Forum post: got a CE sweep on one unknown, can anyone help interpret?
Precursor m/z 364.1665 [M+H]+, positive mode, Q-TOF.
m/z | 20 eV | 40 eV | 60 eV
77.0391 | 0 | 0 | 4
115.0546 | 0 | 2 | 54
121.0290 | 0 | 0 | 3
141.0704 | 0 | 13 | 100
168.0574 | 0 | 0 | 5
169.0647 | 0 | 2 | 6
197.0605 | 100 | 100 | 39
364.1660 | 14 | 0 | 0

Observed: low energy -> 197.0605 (C13H9O2+) base peak; high energy -> 141.0704 (C11H9+) base peak.
Empirical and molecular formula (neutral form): C21H21N3O3. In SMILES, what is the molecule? Cc1noc(C2CCCN(C(=O)c3ccc(Oc4ccccc4)cc3)C2)n1.
